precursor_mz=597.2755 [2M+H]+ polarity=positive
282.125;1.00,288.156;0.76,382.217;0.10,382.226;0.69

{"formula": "C14H22N2O3S", "instrument": "Bruker timsTOF Pro 2", "collision_energy": "40 eV", "ccs": "243.6"}
